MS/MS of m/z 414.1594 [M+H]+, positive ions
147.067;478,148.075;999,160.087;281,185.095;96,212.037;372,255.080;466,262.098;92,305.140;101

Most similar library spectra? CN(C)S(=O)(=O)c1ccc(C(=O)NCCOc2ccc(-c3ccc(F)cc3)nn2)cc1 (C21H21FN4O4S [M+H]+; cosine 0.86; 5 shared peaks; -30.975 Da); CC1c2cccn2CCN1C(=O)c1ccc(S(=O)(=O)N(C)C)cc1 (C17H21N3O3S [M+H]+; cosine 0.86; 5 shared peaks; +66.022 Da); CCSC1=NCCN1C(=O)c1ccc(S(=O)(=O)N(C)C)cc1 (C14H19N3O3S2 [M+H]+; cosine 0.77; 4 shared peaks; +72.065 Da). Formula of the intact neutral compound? C20H23N5O3S. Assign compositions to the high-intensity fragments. 305.140 C18H17N4O+; 255.080 C11H15N2O3S+; 212.037 C9H10NO3S+; 160.087 C9H10N3+; 148.075 C9H10NO+. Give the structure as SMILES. Cc1cc(-c2cccnc2)nn1CCNC(=O)c1ccc(S(=O)(=O)N(C)C)cc1. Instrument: Orbitrap ID-X. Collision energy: NCE 60.
